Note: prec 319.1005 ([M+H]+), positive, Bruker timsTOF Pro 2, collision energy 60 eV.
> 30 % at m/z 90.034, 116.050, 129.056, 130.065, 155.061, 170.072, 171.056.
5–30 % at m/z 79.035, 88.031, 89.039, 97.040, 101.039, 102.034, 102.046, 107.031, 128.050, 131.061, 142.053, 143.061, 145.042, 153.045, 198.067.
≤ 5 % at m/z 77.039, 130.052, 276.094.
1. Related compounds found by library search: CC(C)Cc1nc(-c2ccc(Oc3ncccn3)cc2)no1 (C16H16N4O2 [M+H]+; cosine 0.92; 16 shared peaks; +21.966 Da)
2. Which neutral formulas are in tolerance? C10H18N6O2S2 (-0.1 ppm), C8H12F2N10S (-0.9 ppm), C9H20ClFN4O3S (+1.1 ppm), C15H12F2N4O2 (+1.2 ppm), C10H18F3N2O4P (-7.6 ppm); 69 CHNOPSFCl formulas within 10 ppm
3. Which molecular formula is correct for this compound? C15H12F2N4O2
4. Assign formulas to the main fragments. 171.056 C10H7N2O+; 155.061 C10H7N2+; 143.061 C9H7N2+
5. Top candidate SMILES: FC(F)CCc1nc(-c2ccc(Oc3ncccn3)cc2)no1
